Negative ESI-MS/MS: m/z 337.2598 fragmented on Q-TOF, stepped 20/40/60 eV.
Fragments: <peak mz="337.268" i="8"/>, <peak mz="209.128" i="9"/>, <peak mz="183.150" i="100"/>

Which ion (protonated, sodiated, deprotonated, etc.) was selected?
[M-H]-
Molecular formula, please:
C18H34N4O2
Identify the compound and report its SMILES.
CN(C)C1CCC(NC(=O)NCCNC(=O)CC2CCCCC2)C1
Common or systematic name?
2-cyclohexyl-N-[2-({[(1R,3S)-3-(dimethylamino)cyclopentyl]carbamoyl}amino)ethyl]acetamide
